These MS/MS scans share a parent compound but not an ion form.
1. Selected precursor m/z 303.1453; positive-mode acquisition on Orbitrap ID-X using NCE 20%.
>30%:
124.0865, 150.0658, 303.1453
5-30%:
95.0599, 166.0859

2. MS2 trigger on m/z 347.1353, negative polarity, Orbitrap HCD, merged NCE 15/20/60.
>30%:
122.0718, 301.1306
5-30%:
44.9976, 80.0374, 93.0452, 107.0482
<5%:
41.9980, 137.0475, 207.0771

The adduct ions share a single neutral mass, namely 302.1380 from 303.1453 as [M+H]+, 302.1371 from 347.1353 as [M+HCOO]-.
Write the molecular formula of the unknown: C15H18N4O3. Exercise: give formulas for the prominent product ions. from the [M+H]+ precursor, 150.0658 C7H8N3O+; 124.0865 C6H10N3+; 95.0599 C5H7N2+. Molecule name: N-(3,4-DIMETHOXYPHENYL)-1H,4H,5H,6H,7H-IMIDAZO[4,5-C]PYRIDINE-5-CARBOXAMIDE. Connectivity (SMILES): COc1ccc(NC(=O)N2CCc3nc[nH]c3C2)cc1OC.
